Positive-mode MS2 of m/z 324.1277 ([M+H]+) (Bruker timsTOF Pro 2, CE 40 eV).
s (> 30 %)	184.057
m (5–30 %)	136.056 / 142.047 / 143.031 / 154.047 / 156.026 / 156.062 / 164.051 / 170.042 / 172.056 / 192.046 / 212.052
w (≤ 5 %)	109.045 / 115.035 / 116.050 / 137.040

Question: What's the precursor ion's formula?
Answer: C14H16F2N5O2+
Question: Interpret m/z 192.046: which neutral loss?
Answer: C4H9FN4
Question: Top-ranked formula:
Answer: C14H15F2N5O2
Question: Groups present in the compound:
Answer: amide, benzene ring, aryl fluoride
Question: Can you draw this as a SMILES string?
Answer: CC(C)c1nnnn1CC(=O)N1CCOc2c(F)ccc(F)c21
